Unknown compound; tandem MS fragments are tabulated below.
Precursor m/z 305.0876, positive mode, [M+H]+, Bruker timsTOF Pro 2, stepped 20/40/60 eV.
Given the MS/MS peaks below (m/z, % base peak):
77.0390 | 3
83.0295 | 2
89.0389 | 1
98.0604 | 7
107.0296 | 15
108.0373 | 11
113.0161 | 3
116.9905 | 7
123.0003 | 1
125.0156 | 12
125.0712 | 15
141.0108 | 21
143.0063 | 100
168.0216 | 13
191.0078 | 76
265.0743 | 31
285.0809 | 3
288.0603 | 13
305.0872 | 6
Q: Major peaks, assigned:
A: 265.0743 C13H14ClN2O2+, 191.0078 C8H6ClF2O+, 143.0063 C7H5ClF+
Q: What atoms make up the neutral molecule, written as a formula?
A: C13H15ClF2N2O2
Q: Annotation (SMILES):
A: O=C1CCC(NCc2cc(Cl)ccc2OC(F)F)CN1
